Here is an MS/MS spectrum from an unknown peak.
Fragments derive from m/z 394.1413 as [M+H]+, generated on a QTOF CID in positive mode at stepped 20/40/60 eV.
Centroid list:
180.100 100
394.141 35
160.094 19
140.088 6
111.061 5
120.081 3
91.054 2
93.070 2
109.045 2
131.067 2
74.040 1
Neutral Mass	393.1334
Precursor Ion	C16H23F3N3O3S+
Formula	C16H22F3N3O3S
Groups	amide, tertiary amine, sulfonamide, benzene ring, pyrrolidine, trifluoromethyl
Smiles	CC1(C)C(C(F)(F)F)CCN1CCC(=O)Nc1cccc(S(N)(=O)=O)c1
